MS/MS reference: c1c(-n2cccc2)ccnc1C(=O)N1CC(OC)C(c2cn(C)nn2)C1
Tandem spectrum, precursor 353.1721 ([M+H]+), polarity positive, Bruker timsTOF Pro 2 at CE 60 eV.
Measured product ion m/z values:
116.050 100
143.061 99
107.061 53
142.053 49
89.039 24
80.050 15
94.066 13
222.103 11
Collision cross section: 185.2
